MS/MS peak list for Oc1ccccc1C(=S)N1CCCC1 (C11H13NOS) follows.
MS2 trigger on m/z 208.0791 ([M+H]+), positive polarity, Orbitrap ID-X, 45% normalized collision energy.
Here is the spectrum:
(55.0541 212)
(71.9900 296)
(72.0805 214)
(109.0105 84)
(114.0370 456)
(137.0054 999)
(208.0795 87)
